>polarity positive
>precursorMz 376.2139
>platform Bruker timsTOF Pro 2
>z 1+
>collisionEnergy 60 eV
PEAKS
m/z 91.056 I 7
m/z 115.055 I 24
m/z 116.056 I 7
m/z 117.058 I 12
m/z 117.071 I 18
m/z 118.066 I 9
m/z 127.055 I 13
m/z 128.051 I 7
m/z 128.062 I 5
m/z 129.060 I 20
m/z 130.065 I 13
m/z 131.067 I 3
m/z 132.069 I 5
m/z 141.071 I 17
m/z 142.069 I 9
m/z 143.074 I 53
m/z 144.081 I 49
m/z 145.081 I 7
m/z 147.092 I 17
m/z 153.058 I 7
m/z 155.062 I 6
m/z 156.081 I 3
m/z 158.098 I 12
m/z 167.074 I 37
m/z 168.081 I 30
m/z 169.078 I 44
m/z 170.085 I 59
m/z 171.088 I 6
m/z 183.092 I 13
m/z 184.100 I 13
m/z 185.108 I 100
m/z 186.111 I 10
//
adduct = [M+H]+
neutral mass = 375.2059
precursor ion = C22H26N5O+
fragments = 185.108 C12H13N2+; 170.085 C11H10N2+; 169.078 C11H9N2+
formula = C22H25N5O
rdbe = 13
groups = amide; aniline nitrogen; benzene ring; pyridine; pyrrolidine; pyrazole
smiles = Cc1cc(C)n(-c2ccccc2CNC(=O)c2cc(N3CCCC3)ccn2)n1
